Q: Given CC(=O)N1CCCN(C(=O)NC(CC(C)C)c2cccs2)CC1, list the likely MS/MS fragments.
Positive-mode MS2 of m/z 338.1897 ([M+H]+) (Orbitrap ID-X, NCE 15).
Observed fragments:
strong (>30%): 97.0107 [C5H5S+] 153.0732 [C9H13S+] 186.1237 [C8H16N3O2+]
medium (5-30%): 143.1180 [C7H15N2O+]
weak (<5%): 127.0866 [C6H11N2O+]
